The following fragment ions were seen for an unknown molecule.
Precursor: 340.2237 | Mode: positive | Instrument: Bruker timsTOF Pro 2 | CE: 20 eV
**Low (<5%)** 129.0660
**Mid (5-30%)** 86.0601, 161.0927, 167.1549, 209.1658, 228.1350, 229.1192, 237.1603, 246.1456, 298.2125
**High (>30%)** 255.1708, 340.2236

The [M+H]+ assignment implies a neutral mass of 340.2237 - 1.0073 = 339.2164 Da.
Considering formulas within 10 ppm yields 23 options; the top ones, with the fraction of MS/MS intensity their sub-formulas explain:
C17H29N3O4 +1.8 ppm, 100%
C15H31F2N3OS +2.5 ppm, 86%
C11H30N7O3P +4.9 ppm, 93%
C10H26FN9O3 +6.4 ppm, 82%
Fragment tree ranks C17H29N3O4 first (+1.8 ppm, RDBE 5).
Interpretation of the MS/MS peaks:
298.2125 C15H28N3O3+, loss of ketene (C2H2O)
255.1708 C13H23N2O3+, loss of C4H7NO
246.1456 C10H20N3O4+, loss of C7H10
229.1192 C10H17N2O4+, loss of C7H13N
228.1350 C10H18N3O3+, loss of C7H12O
209.1658 C12H21N2O+, loss of C5H9NO3
167.1549 C10H19N2+, loss of C7H11NO4
161.0927 C6H13N2O3+, loss of C11H17NO
86.0601 C4H8NO+, loss of C13H22N2O3
Verdict: methyl 3-(2-{1-acetyl-1,4-diazaspiro[5.5]undecan-4-yl}acetamido)propanoate, formula C17H29N3O4, SMILES COC(=O)CCNC(=O)CN1CCN(C(C)=O)C2(CCCCC2)C1.
